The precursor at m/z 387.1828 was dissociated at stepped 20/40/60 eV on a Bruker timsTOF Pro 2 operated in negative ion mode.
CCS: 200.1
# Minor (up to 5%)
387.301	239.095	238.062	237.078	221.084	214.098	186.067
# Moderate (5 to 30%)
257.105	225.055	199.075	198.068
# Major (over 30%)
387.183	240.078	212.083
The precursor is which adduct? [M-H]-
Key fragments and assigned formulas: 257.105 C13H13N4O2-, 240.078 C13H10N3O2-, 225.055 C12H7N3O2-, 212.083 C12H10N3O-, 198.068 C11H8N3O-
Identify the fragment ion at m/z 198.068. C11H8N3O-
Loss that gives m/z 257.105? C10H10
Elemental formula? C23H24N4O2
Best-matching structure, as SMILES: Cc1nc(-c2cccnc2)[nH]c(=O)c1CCC(=O)NC1(C)Cc2ccccc2C1
